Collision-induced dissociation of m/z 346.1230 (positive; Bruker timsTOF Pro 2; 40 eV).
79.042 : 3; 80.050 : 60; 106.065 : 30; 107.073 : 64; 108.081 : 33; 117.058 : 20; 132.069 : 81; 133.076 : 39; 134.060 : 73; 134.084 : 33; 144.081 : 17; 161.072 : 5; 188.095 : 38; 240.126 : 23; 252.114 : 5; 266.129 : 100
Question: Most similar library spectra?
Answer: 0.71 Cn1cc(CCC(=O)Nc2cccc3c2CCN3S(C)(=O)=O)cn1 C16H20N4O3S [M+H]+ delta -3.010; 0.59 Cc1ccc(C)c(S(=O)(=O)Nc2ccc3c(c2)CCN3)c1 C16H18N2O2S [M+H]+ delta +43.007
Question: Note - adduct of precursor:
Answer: [M+H]+
Question: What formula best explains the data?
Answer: C17H19N3O3S
Question: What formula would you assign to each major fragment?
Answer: 266.129 C16H16N3O+, 188.095 C11H12N2O+, 134.084 C8H10N2+, 134.060 C8H8NO+, 133.076 C8H9N2+, 132.069 C8H8N2+, 107.073 C7H9N+, 80.050 C5H6N+
Question: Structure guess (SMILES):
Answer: CC(C(=O)Nc1cccc2c1CCN2S(C)(=O)=O)c1cccnc1
Question: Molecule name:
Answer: N-(1-methanesulfonyl-2,3-dihydro-1H-indol-4-yl)-2-(pyridin-3-yl)propanamide
